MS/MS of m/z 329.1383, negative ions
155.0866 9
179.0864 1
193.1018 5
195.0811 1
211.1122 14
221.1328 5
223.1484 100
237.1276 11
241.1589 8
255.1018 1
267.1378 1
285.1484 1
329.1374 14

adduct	[M-H]-
neutral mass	330.1467
formula	C19H22O5
class	Diterpenoids
name	Gibberellin A7
smiles	C=C1CC23CC1CCC2C12C=CC(O)C(C)(C(=O)O1)C2C3C(=O)O
instrument	Orbitrap ID-X, MSn scans merged into one pseudo-MS2
collision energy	stepped or merged NCE 20/30/40/60
